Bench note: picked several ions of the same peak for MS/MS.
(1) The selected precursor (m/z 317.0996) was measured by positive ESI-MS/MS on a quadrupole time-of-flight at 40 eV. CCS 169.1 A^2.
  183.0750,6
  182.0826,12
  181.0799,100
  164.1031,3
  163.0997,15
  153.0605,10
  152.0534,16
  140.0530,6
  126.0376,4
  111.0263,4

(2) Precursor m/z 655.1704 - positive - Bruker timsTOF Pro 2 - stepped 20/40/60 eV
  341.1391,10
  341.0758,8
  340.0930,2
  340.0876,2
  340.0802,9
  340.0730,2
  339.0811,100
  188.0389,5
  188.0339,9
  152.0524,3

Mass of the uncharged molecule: 316.0923 from 317.0996 as [M+H]+, 316.0906 from 655.1704 as [2M+Na]+.
Formula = C13H20N2O3S2
Fragments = from the [2M+Na]+ precursor, 339.0811 C13H20N2NaO3S2+; 188.0389 C7H10NO3S+
Smiles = Cc1nc2c(s1)C(N(C)C(=O)C(C)S(C)(=O)=O)CCC2
